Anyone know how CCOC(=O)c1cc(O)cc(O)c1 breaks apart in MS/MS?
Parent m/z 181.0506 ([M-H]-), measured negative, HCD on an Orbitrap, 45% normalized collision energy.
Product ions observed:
| Ion m/z | int |
| :-: | :-: |
| 41.003 | 39 |
| 44.998 | 9 |
| 65.039 | 45 |
| 67.018 | 30 |
| 93.034 | 11 |
| 108.021 | 100 |
| 109.029 | 40 |
| 111.008 | 15 |
| 124.016 | 14 |
| 139.039 | 11 |
| 153.018 | 23 |
| 181.050 | 19 |
